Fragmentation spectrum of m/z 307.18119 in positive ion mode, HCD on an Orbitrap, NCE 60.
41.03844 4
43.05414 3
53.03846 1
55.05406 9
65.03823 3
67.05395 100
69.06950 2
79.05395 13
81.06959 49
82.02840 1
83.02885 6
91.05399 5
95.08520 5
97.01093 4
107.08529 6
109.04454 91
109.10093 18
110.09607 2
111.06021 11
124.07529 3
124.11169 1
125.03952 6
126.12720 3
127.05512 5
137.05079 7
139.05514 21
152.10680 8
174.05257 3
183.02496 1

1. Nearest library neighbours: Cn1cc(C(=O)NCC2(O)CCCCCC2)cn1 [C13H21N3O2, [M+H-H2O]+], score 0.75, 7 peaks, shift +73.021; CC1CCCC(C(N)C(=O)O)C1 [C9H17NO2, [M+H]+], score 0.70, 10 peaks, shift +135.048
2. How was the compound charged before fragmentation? [M+H]+
3. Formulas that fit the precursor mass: C7H21F3N8O2 (-0.1 ppm), C12H24ClFN6 (+1.3 ppm), C17H23FN2O2 (-1.4 ppm), C18H27O2P (-3.1 ppm); 10 CHNOPSFCl formulas within 5 ppm
4. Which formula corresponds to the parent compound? C17H23FN2O2
5. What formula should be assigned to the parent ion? C17H24FN2O2+
6. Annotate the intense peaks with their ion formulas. 139.05514 C8H8FO+, 109.10093 C8H13+, 109.04454 C7H6F+, 81.06959 C6H9+, 67.05395 C5H7+
7. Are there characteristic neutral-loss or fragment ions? 109.04454 = fluorobenzyl
8. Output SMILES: COc1ccc(F)cc1CNC(=O)N1CCC2(CCC2)CC1
